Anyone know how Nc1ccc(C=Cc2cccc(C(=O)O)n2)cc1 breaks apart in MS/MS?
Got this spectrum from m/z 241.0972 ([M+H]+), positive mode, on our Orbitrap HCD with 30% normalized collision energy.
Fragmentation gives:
* 168.081, 19
* 169.076, 8
* 178.066, 4 "C13H8N+"
* 195.092, 100 "C13H11N2+"
* 223.087, 3 "C14H11N2O+"
* 241.098, 6 "C14H13N2O2+"
